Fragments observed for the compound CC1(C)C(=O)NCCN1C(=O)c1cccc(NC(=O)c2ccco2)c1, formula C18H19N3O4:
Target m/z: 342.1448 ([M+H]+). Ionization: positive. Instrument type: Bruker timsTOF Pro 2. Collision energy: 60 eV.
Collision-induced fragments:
214.050	21
186.056	35
185.048	6
158.061	31
145.040	6
140.050	8
131.050	15
130.066	50
117.045	5
115.055	11
103.055	12
95.013	100
